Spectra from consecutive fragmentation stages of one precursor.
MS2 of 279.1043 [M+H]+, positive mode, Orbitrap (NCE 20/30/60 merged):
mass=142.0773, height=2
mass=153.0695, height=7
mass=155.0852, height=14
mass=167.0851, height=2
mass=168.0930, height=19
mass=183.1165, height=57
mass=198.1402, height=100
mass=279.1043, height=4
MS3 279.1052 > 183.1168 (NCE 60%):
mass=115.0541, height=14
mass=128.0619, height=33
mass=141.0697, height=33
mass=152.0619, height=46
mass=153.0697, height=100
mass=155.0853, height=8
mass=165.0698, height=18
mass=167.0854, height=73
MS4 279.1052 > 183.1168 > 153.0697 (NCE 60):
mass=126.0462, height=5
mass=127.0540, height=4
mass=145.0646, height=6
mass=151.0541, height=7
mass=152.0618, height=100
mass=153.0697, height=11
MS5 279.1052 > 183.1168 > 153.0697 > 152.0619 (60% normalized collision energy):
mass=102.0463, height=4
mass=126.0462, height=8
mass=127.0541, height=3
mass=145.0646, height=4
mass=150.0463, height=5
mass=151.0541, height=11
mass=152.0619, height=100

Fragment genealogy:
C15H19O3S+ -(CH4O3S)-> C14H15+ -(C2H6)-> C12H9+ -(H)-> C12H8+
Assigned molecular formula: C15H18O3S. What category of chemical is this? Prenol lipids / Sesquiterpenoids. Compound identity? Gualenic acid. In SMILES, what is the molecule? Cc1ccc(C(C)C)cc2c(C)cc(S(=O)(=O)O)c1-2.
